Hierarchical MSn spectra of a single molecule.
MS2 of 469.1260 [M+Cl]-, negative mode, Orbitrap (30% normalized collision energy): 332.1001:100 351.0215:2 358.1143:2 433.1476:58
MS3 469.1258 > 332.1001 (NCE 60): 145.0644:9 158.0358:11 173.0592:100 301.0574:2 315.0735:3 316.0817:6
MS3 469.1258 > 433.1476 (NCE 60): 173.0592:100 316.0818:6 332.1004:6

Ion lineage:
C21H21ClF3N4O3- -(ClH)-> C21H20F3N4O3-
Formula: C21H21F3N4O3
Smiles: c1(=O)c(C)nc2ccc(NCc3cccc(C(F)(F)F)c3)cc2n1CCNC(=O)CO
